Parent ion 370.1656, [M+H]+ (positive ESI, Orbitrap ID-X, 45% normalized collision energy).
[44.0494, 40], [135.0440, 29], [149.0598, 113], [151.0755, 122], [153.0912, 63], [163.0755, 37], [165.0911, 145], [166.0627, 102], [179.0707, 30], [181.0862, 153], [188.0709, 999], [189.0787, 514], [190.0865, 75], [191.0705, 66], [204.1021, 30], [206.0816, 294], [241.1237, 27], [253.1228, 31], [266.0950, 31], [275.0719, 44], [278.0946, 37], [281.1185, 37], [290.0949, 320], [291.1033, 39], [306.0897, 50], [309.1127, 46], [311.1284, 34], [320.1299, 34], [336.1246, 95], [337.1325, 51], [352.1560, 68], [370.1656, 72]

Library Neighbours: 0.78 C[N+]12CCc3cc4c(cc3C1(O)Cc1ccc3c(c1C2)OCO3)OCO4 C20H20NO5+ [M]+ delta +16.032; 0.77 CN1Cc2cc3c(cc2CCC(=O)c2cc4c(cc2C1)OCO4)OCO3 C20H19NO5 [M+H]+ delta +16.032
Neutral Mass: 369.1576
Formula: C21H23NO5
Fragments: 352.1560 C21H22NO4+, 337.1325 C20H19NO4+, 336.1246 C20H18NO4+, 306.0897 C19H14O4+, 290.0949 C19H14O3+
Groups: ketone; methoxy; tertiary amine; benzene ring
Smiles: COc1ccc2c(c1OC)CN(C)CCc1cc3c(cc1C(=O)C2)OCO3
Name: Allocryptopine
Reported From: Glaucium corniculatum, Eschscholzia californica, Corydalis yanhusuo, Chelidonium majus and 66 more
